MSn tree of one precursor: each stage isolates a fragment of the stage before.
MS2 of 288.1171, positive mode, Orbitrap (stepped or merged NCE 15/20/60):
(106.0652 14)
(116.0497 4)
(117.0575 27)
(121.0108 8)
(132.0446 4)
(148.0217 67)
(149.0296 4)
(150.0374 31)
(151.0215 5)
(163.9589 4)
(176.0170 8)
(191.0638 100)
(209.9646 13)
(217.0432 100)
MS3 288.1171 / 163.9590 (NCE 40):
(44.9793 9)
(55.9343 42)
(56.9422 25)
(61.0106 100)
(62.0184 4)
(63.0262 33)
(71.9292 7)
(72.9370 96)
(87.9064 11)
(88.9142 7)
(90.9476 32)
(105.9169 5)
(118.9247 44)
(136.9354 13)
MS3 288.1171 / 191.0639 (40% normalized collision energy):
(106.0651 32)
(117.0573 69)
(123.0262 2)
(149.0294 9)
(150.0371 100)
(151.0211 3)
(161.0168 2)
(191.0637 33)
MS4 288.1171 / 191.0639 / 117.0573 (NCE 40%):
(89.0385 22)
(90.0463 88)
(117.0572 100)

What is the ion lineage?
C15H18N3OS+, minus C5H7NO gives C10H11N2S+
ADDUCT	[M+H]+
FORMULA	C15H17N3OS
SMILES	Cc1nc(-c2ccccc2NC(=O)NC2CCC2)cs1
